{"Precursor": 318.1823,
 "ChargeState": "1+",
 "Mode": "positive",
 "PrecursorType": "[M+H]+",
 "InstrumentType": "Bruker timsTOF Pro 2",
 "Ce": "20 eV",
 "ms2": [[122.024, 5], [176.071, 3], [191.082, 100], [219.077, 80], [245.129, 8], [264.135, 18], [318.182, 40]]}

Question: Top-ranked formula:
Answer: C17H23N3O3
Question: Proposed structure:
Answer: CN(C)C(=O)C1CCCN1C(=O)c1ccnc(OC2CCC2)c1
